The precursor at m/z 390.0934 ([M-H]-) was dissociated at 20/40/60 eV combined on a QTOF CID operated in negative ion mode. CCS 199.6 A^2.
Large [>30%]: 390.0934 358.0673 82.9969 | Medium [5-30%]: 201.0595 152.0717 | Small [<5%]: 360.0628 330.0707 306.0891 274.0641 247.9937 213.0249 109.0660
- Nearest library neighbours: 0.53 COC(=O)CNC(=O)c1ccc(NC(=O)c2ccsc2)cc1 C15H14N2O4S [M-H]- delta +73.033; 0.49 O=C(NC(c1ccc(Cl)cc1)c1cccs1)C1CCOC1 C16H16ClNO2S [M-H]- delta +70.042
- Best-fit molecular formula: C20H22ClNO3S
- SMILES: COC(=O)C1CCCC(C(=O)NC(c2ccc(Cl)cc2)c2cccs2)C1
- Proposed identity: methyl 3-{[(4-chlorophenyl)(thiophen-2-yl)methyl]carbamoyl}cyclohexane-1-carboxylate
